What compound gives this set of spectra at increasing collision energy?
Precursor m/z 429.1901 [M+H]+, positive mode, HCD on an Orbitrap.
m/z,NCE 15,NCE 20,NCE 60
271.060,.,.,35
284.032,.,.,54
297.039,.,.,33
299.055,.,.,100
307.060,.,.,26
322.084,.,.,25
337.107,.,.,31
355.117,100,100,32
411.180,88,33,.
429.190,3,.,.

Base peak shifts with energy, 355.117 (C20H19O6+) first, then 299.055 (C16H11O6+) at the top of the ramp.
Formula: C24H28O7
Name: Cratoxylone
Smiles: COc1c(O)cc2oc3cc(O)c(CCC(C)(C)O)c(O)c3c(=O)c2c1CC=C(C)C
